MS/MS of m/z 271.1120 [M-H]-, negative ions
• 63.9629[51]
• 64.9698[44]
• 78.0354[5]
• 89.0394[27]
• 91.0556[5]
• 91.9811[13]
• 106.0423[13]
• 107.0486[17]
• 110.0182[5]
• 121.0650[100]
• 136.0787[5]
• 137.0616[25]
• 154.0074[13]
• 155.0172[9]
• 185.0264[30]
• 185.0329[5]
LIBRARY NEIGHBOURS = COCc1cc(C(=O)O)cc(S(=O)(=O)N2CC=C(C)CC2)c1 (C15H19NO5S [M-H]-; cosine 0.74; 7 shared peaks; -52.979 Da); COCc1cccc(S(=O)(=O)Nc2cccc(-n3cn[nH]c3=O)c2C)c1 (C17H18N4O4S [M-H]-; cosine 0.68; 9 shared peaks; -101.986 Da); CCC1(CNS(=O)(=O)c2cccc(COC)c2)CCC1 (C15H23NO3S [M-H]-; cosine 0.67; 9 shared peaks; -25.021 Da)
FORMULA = C12H20N2O3S
FRAGMENTS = 121.0650 C8H9O-; 64.9698 HO2S-; 63.9629 O2S-
RDBE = 4
SMILES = COCc1cccc(S(=O)(=O)NCC(C)(C)N)c1
INSTRUMENT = Bruker timsTOF Pro 2
COLLISION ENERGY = 60 eV
CCS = 166.1
